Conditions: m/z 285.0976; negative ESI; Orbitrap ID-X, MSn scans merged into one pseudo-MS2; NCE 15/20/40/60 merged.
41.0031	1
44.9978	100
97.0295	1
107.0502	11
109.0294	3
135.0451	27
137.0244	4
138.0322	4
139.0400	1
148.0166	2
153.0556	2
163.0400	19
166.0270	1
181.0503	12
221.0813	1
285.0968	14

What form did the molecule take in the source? [M+HCOO]-
Neutral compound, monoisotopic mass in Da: 240.0998
Which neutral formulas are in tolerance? C12H16O5 (-1.6 ppm), C6H17N4O4P (+2.7 ppm), C13H17FOS (+4.1 ppm); 6 CHNOPSFCl formulas within 5 ppm
Best-fit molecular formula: C12H16O5
Looking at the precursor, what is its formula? C13H17O7-
Main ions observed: 181.0503 C9H9O4-; 163.0400 C9H7O3-; 137.0244 C7H5O3-; 135.0451 C8H7O2-; 107.0502 C7H7O-
Rings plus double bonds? 5
State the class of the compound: Carbonyl compounds
NP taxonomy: Terpenoids > Meroterpenoids > Miscellaneous meroterpenoids
Functional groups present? ketone, alcohol, epoxide
What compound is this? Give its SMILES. CC(C)(O)C1OC1C1=CC(=O)C2(C)OC2C1O
Identify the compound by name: Acremine I
Which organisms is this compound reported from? Acremonium byssoides
